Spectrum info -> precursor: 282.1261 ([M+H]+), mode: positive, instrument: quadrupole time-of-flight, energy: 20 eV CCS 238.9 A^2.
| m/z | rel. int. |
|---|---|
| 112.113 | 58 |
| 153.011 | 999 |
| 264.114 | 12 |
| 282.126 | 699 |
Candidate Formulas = C15H20ClNO2 (+2.0 ppm), C13H19N3O2S (-3.5 ppm), C10H21Cl2N5 (+5.1 ppm), C7H17FN7O2P (+8.1 ppm); 24 CHNOPSFCl formulas within 10 ppm
Formula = C15H20ClNO2
Smiles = Cc1ccc(C(=O)N2CC(CO)CCC2C)c(Cl)c1
Name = [1-(2-chloro-4-methylbenzoyl)-6-methylpiperidin-3-yl]methanol
